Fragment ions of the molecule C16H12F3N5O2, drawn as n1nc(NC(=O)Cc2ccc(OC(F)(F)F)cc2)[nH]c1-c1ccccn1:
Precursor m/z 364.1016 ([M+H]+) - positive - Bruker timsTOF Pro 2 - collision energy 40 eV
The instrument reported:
[364.1007,3] <C16H13F3N5O2+>
[175.0371,29] <C8H6F3O+>
[162.0780,100]
[107.0607,10]
[105.0450,3]
CCS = 185.2
